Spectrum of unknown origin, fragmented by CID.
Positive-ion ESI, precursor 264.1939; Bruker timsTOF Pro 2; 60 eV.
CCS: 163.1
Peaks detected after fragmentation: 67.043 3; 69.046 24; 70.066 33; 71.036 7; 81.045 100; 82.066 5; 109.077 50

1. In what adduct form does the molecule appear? [M+H]+
2. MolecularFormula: C12H21N7
3. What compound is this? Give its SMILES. n1nc(CNC(C)Cn2cccn2)n(CCCC)n1
